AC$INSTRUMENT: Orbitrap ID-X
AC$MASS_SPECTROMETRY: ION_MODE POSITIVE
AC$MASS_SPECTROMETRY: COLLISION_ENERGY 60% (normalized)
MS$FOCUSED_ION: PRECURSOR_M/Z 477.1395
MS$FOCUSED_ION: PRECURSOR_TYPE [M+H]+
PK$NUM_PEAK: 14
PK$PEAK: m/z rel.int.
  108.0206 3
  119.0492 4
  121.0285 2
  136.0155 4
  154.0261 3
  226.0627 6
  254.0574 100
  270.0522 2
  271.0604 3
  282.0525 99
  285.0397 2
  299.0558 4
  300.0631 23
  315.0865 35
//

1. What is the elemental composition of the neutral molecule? C23H24O11
2. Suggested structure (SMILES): COc1cc2oc(-c3ccc(OC4OC(CO)C(O)C(O)C4O)cc3)cc(=O)c2c(O)c1OC
3. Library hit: Cirsimarin
4. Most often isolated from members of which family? Asteraceae
